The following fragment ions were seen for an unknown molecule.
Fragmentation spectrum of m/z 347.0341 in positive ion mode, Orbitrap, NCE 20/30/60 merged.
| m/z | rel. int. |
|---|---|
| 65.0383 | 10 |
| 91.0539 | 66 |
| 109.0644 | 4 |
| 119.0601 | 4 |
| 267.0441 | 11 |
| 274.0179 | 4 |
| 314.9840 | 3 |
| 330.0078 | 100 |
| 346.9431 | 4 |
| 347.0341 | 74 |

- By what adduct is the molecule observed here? [M+H]+
- Neutral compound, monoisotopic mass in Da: 346.0276
- Formula, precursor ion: C17H13Cl2N2O2+
- Which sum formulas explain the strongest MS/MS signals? 330.0078 C17H10Cl2NO2+, 274.0179 C15H10Cl2N+, 91.0539 C7H7+
- Which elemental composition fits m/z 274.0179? C15H10Cl2N+
- What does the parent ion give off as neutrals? H3N (ammonia) to 330.0078
- Provide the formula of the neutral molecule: C17H12Cl2N2O2
- What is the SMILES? Cc1ccc(N=c2oc3c(Cl)cc(Cl)cc3cc2C(N)=O)cc1
